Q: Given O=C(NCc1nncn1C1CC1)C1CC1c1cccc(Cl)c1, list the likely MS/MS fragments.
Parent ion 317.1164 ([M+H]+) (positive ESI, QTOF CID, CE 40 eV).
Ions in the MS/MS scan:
70.041 2 C2H4N3+
97.051 3 C3H5N4+
110.072 32 C5H8N3+
115.055 14 C9H7+
116.062 11 C9H8+
122.072 19 C6H8N3+
139.098 43 C6H11N4+
143.050 6 C10H7O+
144.058 100
151.032 6 C9H8Cl+
161.016 6 C10H6Cl+
179.026 4 C10H8ClO+
Collision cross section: 183.4
